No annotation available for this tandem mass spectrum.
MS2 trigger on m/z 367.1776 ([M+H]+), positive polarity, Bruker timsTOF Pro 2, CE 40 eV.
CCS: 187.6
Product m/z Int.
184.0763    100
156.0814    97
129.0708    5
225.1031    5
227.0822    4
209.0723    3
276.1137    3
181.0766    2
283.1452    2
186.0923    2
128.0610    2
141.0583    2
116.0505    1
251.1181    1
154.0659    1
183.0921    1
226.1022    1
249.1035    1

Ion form [M+H]+; neutral M computed as 367.1776 - 1.0073 = 366.1703.
62 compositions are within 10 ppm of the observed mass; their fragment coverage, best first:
C14H23N8O2P +5.9 ppm, 98%
C20H22N4O3 +3.1 ppm, 97%
C10H20F2N10O3 +4.2 ppm, 95%
C10H23FN10O2S -1.9 ppm, 92%
Candidate C20H22N4O3 preferred (+3.1 ppm, RDBE 12); candidates such as C14H23N8O2P achieve the same coverage only with more heteroatom kinds.
With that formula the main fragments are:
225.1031 C14H13N2O+, loss of C6H10N2O2
184.0763 C12H10NO+, loss of C8H13N3O2
156.0814 C11H10N+, loss of C9H13N3O3
Annotated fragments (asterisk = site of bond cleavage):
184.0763 *C(=O)c1cc2cc(C)ccc2nc1C
156.0814 *c1cc2cc(C)ccc2nc1C
Solution: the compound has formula C20H22N4O3 and SMILES COC1CC(c2nnc(C)o2)N(C(=O)c2cc3cc(C)ccc3nc2C)C1.
